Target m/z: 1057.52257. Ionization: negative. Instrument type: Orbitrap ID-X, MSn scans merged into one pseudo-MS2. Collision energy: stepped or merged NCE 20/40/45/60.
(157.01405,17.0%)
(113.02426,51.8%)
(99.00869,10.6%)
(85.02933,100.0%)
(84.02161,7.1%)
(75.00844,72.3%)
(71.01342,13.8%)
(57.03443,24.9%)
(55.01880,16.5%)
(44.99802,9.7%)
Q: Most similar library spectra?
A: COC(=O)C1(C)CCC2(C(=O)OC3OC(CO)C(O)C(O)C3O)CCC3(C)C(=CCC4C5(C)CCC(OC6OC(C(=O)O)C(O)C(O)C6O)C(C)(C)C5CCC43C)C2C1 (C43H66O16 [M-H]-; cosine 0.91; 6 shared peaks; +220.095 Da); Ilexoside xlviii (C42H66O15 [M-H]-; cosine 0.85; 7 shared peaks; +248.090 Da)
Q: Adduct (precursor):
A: [M-H]-
Q: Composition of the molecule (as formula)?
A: C52H82O22
Q: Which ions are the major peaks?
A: 113.02426 C5H5O3-; 85.02933 C4H5O2-; 75.00844 C2H3O3-
Q: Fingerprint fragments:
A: 113.02426 = hexuronic-acid or hexose ring fragment
Q: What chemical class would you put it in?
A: Terpene glycosides
Q: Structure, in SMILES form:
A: CC1OC(OC2C(OC(=O)C34CCC(C)(C)CC3C3=CCC5C6(C)CCC(OC7OC(C(=O)O)C(O)C(O)C7O)C(C)(C)C6CCC5(C)C3(C)CC4O)OC(CO)C2O)C(O)C(O)C1OC1OCC(O)C(O)C1O
